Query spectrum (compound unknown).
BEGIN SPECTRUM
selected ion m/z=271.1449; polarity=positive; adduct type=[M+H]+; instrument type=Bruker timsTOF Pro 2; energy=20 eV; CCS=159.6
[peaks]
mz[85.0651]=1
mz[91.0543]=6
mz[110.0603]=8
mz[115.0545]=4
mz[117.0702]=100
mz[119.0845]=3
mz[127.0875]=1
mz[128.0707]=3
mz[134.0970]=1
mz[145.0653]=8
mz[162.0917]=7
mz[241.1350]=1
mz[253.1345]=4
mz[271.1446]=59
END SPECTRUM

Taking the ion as [M+H]+, the neutral mass is 271.1449 - 1.0073 = 270.1376 Da.
Against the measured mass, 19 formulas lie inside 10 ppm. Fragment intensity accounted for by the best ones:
C13H19FN2O3 -1.3 ppm, 89%
C16H18N2O2 +2.9 ppm, 96%
C9H15FN8O +8.7 ppm, 92%
Fragment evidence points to C16H18N2O2; deviation +2.9 ppm, 9 rings plus double bonds.
Consistent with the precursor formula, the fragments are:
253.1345 C16H17N2O+, loss of water (H2O)
162.0917 C10H12NO+, loss of C6H7NO
117.0702 C9H9+, loss of C7H10N2O2
115.0545 C9H7+, loss of C7H12N2O2
91.0543 C7H7+, loss of C9H12N2O2
Fragment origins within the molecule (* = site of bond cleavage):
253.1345 *CCCC(*)Cc1noc(C2(c3ccccc3)CC2)n1
117.0702 *C1(c2ccccc2)CC1
115.0545 *C1(c2ccccc2)CC1
The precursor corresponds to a C16H18N2O2 species with structure c1ccc(C2(c3nc(CC4CCCO4)no3)CC2)cc1.
The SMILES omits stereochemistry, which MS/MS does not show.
